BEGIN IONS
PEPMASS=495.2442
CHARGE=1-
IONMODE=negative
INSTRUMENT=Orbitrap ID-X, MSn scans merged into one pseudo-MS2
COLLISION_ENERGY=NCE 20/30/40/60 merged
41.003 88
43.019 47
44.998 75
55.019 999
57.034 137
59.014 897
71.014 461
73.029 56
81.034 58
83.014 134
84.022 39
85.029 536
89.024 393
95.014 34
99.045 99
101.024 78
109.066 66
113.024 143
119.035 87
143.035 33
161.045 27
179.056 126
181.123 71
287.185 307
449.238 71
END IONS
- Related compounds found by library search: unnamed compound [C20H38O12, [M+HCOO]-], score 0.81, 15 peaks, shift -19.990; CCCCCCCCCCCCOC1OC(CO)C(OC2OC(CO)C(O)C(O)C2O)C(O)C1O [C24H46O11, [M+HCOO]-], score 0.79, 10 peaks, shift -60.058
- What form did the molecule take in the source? [M+HCOO]-
- Which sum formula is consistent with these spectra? C21H38O10
- Biosynthetic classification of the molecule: Terpenoids / Sesquiterpenoids / Eudesmane sesquiterpenoids
- Assigned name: Dictamnoside D
- Structure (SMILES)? CC(C)(O)C1CCC2(CO)C(O)CCC(C)(O)C2C1OC1OC(CO)C(O)C(O)C1O
